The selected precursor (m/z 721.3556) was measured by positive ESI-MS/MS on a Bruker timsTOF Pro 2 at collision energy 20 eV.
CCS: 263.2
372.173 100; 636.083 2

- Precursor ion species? [2M+Na]+
- Uncharged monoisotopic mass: 349.1824
- Which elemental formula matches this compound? C18H27N3O2S
